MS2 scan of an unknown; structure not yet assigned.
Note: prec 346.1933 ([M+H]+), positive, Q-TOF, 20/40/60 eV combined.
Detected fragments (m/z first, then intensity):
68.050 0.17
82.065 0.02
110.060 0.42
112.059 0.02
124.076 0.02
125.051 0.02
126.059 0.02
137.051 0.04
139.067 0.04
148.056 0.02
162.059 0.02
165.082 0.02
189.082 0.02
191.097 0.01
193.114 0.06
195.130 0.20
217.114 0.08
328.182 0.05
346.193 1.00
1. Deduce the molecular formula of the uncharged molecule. C19H24FN3O2
2. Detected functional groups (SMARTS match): amide; aniline nitrogen; benzene ring; piperidine; aryl fluoride
3. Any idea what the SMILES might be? Cc1noc(C)c1CCC(=O)Nc1cc(F)ccc1N1CCCCC1
